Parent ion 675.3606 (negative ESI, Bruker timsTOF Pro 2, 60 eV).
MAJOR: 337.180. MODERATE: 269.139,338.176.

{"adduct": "[2M-H]-", "formula": "C18H22N6O", "fragments": "337.180 C18H21N6O-; 269.139 C15H17N4O-", "groups": "amide; benzene ring; piperidine; imidazole; pyrazole", "smiles": "CN(C)c1nc2cc(C(=O)N3CCCCC3c3cc[nH]n3)ccc2[nH]1"}
